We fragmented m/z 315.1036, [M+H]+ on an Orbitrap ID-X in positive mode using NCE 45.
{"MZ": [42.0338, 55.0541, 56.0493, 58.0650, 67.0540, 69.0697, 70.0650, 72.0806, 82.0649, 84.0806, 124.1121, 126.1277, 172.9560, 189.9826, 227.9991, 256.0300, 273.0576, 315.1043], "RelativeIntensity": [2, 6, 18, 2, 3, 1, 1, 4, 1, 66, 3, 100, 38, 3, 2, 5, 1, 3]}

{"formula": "C15H20Cl2N2O", "smiles": "CC(C)N1CCC(NC(=O)c2c(Cl)cccc2Cl)CC1"}
